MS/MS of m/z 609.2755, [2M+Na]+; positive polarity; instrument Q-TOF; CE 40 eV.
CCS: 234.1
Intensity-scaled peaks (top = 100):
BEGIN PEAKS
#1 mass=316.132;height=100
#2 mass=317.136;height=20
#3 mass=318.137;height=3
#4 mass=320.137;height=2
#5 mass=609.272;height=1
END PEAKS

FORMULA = C16H20FNO3
